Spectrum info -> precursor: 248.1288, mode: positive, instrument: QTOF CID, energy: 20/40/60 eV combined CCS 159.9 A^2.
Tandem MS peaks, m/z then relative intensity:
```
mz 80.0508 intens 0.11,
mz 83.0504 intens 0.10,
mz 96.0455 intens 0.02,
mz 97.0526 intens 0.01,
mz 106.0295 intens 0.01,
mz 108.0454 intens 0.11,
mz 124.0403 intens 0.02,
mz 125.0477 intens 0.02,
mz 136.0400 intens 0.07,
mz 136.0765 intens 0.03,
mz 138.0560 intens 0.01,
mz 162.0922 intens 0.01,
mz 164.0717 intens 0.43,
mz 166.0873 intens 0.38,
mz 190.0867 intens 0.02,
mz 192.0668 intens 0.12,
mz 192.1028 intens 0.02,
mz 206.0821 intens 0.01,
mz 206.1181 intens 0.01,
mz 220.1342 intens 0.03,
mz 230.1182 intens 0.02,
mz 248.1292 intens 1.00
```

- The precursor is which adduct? [M+H]+
- Precursor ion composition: C14H18NO3+
- Give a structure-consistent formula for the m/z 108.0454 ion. C6H6NO+
- Proposed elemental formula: C14H17NO3
- Identify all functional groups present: amide, benzene ring
- Proposed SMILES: CC1CC1C(=O)Nc1ccc2c(c1)OCCCO2
